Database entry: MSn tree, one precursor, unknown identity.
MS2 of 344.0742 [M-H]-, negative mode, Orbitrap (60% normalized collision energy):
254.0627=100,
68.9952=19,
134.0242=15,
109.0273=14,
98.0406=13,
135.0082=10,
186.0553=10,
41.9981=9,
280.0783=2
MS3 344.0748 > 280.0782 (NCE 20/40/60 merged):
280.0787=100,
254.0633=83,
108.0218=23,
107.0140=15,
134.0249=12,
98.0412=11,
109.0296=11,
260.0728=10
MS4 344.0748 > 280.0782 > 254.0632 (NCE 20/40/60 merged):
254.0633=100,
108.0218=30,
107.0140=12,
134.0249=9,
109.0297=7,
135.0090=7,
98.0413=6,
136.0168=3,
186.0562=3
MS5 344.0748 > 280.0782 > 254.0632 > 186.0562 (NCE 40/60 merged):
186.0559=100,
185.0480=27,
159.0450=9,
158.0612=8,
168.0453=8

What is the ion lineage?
C15H13F3NO5- -(CHFO2)-> C14H12F2NO3- -(C2H2)-> C12H10F2NO3- -(CH2F2O)-> C11H8NO2-
Q: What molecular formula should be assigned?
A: C15H14F3NO5
Q: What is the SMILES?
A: c1cc2c(cc1C(=O)N1CCC(C(=O)O)(C(F)(F)F)C1)OCCO2
